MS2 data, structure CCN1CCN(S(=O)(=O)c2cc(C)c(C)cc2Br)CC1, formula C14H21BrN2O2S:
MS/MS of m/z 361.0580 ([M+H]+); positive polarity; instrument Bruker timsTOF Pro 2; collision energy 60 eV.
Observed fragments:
short:
104.0611 84.0807
medium:
99.0918 70.0650 71.0738
tall:
72.0807
